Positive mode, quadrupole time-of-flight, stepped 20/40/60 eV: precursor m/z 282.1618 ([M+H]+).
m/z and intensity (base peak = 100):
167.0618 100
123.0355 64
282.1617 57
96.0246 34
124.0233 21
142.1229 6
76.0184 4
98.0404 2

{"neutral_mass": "281.1540", "formula": "C14H20FN3O2", "rdbe": "6", "smiles": "CCC1CN(CCNC(=O)c2ncccc2F)CCO1"}
